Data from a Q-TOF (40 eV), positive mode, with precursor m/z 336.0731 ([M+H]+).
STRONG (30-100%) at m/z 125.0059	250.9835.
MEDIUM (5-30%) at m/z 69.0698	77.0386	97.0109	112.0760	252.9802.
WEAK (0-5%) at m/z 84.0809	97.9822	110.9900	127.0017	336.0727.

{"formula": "C16H17NO3S2", "smiles": "c1ccc(S(=O)(=O)c2ccc(C(=O)N3CCCCC3)s2)cc1"}
